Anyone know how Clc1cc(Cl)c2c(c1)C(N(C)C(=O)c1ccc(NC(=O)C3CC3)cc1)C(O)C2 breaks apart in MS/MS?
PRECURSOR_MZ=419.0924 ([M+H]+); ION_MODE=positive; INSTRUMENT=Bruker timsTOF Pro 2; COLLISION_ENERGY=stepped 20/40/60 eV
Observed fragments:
419.094 452
219.113 999
200.988 84
188.071 475
166.019 286
162.092 226
131.050 149
121.029 61
120.045 857
94.066 164
92.050 77
